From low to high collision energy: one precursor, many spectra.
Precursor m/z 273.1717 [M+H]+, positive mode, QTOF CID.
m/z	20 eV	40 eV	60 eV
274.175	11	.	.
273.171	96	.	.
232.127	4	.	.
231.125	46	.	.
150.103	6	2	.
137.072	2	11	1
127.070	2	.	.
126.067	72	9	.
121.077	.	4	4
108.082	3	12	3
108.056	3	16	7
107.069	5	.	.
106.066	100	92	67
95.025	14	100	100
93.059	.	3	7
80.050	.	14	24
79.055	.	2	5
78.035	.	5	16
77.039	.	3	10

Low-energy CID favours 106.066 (C7H8N+), whereas high-energy CID favours 95.025 (C4H3N2O+).
Product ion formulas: 231.125 C12H15N4O+; 137.072 C7H9N2O+; 126.067 C5H8N3O+; 108.082 C7H10N+; 108.056 C5H6N3+; 106.066 C7H8N+; 95.025 C4H3N2O+; 80.050 C5H6N+. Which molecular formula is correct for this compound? C15H20N4O. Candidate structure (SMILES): CC(c1cccnc1)N(C)C(=O)c1ccnn1C(C)C.
